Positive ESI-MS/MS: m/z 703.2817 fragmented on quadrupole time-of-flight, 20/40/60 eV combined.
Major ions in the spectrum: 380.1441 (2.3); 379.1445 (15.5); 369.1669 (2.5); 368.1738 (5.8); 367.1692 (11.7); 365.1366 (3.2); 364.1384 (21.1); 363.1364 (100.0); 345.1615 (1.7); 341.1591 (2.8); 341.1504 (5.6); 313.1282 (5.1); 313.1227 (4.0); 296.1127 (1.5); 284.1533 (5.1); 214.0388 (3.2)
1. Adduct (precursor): [2M+Na]+
2. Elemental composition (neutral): C16H24N2O4S
3. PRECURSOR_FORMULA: C32H48N4NaO8S2+
